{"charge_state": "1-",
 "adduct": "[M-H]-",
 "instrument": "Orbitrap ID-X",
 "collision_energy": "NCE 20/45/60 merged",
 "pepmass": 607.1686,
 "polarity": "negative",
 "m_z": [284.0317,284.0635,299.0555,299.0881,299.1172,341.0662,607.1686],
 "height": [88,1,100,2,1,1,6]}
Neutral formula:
C28H32O15
Biosynthetic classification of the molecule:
Shikimates and Phenylpropanoids; Flavonoids; Flavones
What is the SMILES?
COc1ccc(-c2cc(=O)c3c(O)cc(OC4OC(CO)C(O)C(O)C4OC4OC(C)C(O)C(O)C4O)cc3o2)cc1O
Putative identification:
Neodiosmin
The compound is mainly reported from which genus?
Citrus
